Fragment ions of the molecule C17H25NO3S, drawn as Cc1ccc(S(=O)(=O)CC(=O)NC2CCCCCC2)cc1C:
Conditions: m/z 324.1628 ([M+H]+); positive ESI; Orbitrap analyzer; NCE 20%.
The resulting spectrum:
strong (>30%): 228.069 [C10H14NO3S+]
medium (5-30%): 97.101 [C7H13+] 169.032 [C8H9O2S+]
weak (<5%): 211.042 [C10H11O3S+] 55.054 [C4H7+] 324.164 [C17H26NO3S+]
